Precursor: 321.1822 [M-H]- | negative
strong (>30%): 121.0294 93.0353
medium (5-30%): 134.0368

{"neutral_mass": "322.1893", "candidate_formulas": "C17H26N2O4 (+0.7 ppm), C15H28F2N2OS (+1.4 ppm), C14H27FN2O5 (-2.9 ppm), C12H27ClN6O2 (+3.3 ppm), C17H26F4O (-7.8 ppm); 24 CHNOPSFCl formulas within 10 ppm", "formula": "C17H26N2O4", "groups": "phenol; methoxy; urea; benzene ring", "smiles": "COc1cc(CCNC(=O)N2CCC(C)OC(C)C2)ccc1O", "instrument": "Bruker timsTOF Pro 2", "collision_energy": "60 eV", "ccs": "176.1"}
